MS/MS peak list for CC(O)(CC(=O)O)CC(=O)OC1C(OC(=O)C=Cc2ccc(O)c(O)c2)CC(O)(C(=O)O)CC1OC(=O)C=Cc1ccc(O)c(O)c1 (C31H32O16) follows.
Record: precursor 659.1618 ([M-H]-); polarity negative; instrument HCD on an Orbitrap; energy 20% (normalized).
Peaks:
strong (>30%): 353.086 497.128
medium (5-30%): 161.046 191.056 335.079
weak (<5%): 173.046 179.035 233.067 273.097 317.085 395.096 435.129 659.159
